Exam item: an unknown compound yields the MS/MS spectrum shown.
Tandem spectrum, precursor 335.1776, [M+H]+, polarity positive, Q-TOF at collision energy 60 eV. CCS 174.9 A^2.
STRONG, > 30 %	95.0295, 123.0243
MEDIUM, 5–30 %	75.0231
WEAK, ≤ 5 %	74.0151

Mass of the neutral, [M+H]+ basis: 335.1776 - 1.0073 = 334.1703 Da
40 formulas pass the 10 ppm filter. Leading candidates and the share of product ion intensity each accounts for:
C18H23FN2O3 +3.2 ppm, 100%
C16H20F2N6 -4.3 ppm, 100%
C23H23FO -8.9 ppm, 100%
The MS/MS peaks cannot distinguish C18H23FN2O3 from C16H20F2N6. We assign C18H23FN2O3 (+3.2 ppm error, RDBE 8).
Taking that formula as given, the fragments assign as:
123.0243 C7H4FO+, loss of C11H20N2O2
95.0295 C6H4F+, loss of C12H20N2O3
75.0231 C6H3+, loss of C12H21FN2O3
74.0151 C6H2+, loss of C12H22FN2O3
Candidate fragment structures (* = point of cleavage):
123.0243 *C(=O)c1ccccc1F
95.0295 *c1ccccc1F
75.0231 *c1ccccc1*
74.0151 *c1ccccc1*
Conclusion: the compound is NC(=O)C1CCOC1CC1CCN(C(=O)c2ccccc2F)CC1, formula C18H23FN2O3.
